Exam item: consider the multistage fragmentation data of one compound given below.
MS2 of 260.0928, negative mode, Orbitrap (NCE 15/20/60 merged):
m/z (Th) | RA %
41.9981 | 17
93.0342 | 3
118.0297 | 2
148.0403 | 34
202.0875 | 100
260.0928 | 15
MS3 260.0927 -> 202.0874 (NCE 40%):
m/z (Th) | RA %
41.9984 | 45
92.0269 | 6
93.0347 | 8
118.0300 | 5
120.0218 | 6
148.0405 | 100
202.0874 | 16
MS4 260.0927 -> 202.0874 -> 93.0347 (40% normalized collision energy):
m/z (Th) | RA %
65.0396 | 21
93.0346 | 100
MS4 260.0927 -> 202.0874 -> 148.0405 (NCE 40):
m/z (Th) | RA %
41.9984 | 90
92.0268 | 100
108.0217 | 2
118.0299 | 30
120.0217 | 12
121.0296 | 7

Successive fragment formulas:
C14H14NO4- -(C2H2O2)-> C12H12NO2- -(C6H7NO)-> C6H5O-
C14H14NO4- -(C2H2O2)-> C12H12NO2- -(C4H6)-> C8H6NO2-
What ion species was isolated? [M-H]-. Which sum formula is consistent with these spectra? C14H15NO4. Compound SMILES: O=C(O)COc1ccc(C(=O)N2CC=CCC2)cc1.
